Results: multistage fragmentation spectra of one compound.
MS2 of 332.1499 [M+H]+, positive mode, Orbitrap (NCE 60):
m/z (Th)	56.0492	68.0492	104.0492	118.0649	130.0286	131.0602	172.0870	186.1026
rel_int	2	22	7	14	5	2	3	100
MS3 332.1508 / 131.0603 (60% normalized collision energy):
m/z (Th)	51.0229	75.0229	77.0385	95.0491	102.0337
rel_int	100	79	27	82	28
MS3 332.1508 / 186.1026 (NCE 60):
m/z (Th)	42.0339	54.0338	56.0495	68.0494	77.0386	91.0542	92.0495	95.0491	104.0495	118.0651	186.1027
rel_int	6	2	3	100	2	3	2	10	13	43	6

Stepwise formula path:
C19H18N5O+, minus C11H11N3O gives C8H7N2+
C19H18N5O+, minus C8H6N2O gives C11H12N3+
What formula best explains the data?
C19H17N5O
Proposed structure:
Cn1c(CCNC(=O)c2cccc(C#N)c2)nnc1-c1ccccc1
